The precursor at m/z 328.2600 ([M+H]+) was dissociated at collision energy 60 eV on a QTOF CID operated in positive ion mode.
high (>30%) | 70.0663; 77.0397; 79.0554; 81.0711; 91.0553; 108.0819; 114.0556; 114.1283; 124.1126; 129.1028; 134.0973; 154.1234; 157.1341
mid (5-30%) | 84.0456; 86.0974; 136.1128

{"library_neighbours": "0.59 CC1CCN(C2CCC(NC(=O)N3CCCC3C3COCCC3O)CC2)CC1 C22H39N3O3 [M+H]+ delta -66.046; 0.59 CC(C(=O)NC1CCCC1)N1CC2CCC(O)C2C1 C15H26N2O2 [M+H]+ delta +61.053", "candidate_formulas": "C17H33N3O3 (+1.6 ppm), C17H33F4N (-6.7 ppm), C15H32F3N3O (+9.1 ppm), C12H31F2N7O (-9.4 ppm), C13H29N9O (+9.8 ppm); 7 CHNOPSFCl formulas within 10 ppm", "formula": "C17H33N3O3", "precursor_ion": "C17H34N3O3+", "smiles": "CCN(CC)C(C)CNC(=O)N1CCCC1C1COCCC1O", "name": "N-[2-(diethylamino)propyl]-2-(4-hydroxyoxan-3-yl)pyrrolidine-1-carboxamide"}
